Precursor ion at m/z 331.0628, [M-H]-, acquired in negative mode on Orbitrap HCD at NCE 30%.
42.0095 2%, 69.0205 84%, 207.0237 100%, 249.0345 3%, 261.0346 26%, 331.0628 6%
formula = C13H12N6O3S
precursor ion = C13H11N6O3S-
smiles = COC(=O)c1ccc2nc(NC(=O)CCn3cnnn3)sc2c1
